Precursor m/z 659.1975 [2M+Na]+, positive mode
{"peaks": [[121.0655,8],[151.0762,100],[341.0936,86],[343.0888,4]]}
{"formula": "C16H18N2O3S", "groups": "amide, methoxy, benzene ring, thiazole", "smiles": "COc1ccc(CN(C(=O)C2CC2)c2nccs2)c(OC)c1", "instrument": "Bruker timsTOF Pro 2", "collision_energy": "stepped 20/40/60 eV", "ccs": "254.9"}
